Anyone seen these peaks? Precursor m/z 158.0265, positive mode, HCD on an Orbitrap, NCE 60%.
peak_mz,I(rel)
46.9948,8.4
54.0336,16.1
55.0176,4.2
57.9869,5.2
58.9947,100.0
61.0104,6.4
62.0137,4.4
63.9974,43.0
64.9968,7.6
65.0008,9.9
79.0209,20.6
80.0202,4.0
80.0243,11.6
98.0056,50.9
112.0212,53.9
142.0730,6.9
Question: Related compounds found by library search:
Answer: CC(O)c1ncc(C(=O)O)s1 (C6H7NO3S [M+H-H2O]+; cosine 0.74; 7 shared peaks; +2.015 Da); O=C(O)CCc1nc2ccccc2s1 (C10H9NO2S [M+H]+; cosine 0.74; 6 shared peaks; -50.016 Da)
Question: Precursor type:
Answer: [M+H]+
Question: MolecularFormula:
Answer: C6H7NO2S
Question: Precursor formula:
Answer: C6H8NO2S+
Question: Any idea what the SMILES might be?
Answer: O=C(O)CCc1nccs1
Question: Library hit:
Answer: 3-(2-Thiazolyl)propionic acid
